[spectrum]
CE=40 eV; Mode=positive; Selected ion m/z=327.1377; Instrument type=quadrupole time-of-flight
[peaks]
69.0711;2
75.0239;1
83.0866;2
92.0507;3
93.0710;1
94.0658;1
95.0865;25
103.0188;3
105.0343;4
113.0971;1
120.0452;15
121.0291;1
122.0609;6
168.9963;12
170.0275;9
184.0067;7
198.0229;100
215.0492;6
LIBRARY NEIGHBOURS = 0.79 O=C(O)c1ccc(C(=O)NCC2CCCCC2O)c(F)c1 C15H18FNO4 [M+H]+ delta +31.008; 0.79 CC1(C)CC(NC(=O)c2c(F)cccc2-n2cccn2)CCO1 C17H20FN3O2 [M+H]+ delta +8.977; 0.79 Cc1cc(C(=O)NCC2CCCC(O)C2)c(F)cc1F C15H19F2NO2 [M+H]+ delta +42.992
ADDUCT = [M+H]+
NEUTRAL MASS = 326.1300
CANDIDATE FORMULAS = C15H22N2O4S (+1.2 ppm), C14H24ClFO5 (+2.4 ppm), C15H22F4OS (-7.1 ppm), C19H14N6 (+7.4 ppm); 53 CHNOPSFCl formulas within 10 ppm
FORMULA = C15H22N2O4S
FRAGMENTS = 215.0492 C8H11N2O3S+; 198.0229 C8H8NO3S+; 184.0067 C7H6NO3S+; 170.0275 C7H8NO2S+; 168.9963 C7H5O3S+; 122.0609 C7H8NO+; 120.0452 C7H6NO+; 95.0865 C7H11+
DIAGNOSTIC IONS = 105.0343 = benzoyl
RDBE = 6
GROUPS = amide; sulfonamide; benzene ring
SMILES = O1CCC(NC(=O)c2cccc(S(=O)(=O)NC)c2)CC1(C)C
